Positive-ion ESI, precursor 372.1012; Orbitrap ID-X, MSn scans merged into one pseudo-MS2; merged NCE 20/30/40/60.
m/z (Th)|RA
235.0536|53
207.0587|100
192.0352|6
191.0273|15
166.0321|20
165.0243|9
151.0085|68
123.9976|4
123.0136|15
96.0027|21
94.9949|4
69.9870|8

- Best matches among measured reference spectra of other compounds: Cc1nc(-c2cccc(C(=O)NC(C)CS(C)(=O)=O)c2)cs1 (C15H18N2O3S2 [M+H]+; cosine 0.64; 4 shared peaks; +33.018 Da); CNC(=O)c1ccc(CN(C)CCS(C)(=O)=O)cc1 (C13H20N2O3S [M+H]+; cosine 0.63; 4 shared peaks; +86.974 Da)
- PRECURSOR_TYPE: [M+H]+
- Formulas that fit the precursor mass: C18H17N3O4S (-0.1 ppm), C21H14ClN5 (+0.4 ppm), C17H15FN5O2P (-2.2 ppm), C11H23ClN5O3PS (-2.3 ppm), C20H19Cl2N3 (-4.5 ppm); 67 CHNOPSFCl formulas within 5 ppm
- Deduce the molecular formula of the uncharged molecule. C18H17N3O4S
- Can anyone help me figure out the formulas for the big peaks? 235.0536 C11H11N2O2S+, 207.0587 C10H11N2OS+, 151.0085 C7H5NOS+
- What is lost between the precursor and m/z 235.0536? C7H7NO2
- Molecular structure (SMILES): COc1cccc2sc(N(C)CC(=O)Nc3ccc4c(c3)OCO4)nc12
